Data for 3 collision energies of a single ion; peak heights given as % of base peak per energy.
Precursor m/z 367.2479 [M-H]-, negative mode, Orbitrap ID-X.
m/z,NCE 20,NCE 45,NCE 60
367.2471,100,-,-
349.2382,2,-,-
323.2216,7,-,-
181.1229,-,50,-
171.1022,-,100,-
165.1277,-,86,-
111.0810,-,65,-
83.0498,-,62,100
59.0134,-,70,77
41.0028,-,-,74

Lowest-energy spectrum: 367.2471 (C21H35O5-) on top. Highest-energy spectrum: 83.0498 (C5H7O-) on top.
FRAGMENTS	181.1229 C11H17O2-; 171.1022 C9H15O3-; 165.1277 C11H17O-; 111.0810 C7H11O-; 83.0498 C5H7O-; 59.0134 C2H3O2-; 41.0028 C2HO-
FORMULA	C21H36O5
CLASS	Fatty Acyls / Eicosanoids
SMILES	CCCCCC(C)(O)C=CC1C(O)CC(O)C1CC=CCCCC(=O)O
NAME	Carboprost
